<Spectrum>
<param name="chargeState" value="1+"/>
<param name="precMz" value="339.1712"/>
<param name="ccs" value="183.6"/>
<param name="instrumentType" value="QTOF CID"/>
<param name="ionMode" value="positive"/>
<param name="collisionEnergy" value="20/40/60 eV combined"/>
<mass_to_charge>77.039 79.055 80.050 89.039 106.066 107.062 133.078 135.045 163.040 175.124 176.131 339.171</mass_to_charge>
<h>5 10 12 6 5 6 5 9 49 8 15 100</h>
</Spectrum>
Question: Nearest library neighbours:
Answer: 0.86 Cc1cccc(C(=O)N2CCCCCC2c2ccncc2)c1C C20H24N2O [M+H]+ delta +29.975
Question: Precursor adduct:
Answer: [M+H]+
Question: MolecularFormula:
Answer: C20H22N2O3
Question: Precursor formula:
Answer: C20H23N2O3+
Question: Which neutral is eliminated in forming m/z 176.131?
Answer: C9H7O3
Question: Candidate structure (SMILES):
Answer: O=C(O)Cc1cccc(C(=O)N2CCCCCC2c2ccncc2)c1
Question: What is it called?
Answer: 2-{3-[2-(pyridin-4-yl)azepane-1-carbonyl]phenyl}acetic acid
